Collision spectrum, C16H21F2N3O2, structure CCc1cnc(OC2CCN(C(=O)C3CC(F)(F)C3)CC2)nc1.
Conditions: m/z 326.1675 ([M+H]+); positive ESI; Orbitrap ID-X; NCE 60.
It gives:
Intermediate, 5-30%: [55.0543 [C4H7+] 56.0496 [C3H6N+] 82.0653 [C5H8N+] 99.0243 [C5H4FO+] 108.0446 [C6H6NO+] 128.0511 [C6H7FNO+]]
Dominant, 30-100%: [84.0809 [C5H10N+] 125.0713 [C6H9N2O+]]
